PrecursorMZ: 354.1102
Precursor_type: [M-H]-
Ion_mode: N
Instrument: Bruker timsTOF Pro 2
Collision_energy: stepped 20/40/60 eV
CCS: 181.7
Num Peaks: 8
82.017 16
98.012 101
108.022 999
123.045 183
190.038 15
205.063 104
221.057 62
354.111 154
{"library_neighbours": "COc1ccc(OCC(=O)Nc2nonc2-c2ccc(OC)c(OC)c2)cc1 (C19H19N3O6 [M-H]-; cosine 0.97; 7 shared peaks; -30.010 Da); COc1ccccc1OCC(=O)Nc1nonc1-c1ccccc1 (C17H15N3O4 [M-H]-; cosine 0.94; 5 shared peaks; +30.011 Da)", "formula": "C18H17N3O5", "precursor_ion": "C18H16N3O5-", "fragments": "123.045 C7H7O2-; 108.022 C4H2N3O-", "rdbe": "12", "smiles": "COc1ccc(OCC(=O)Nc2nonc2-c2ccc(OC)cc2)cc1"}
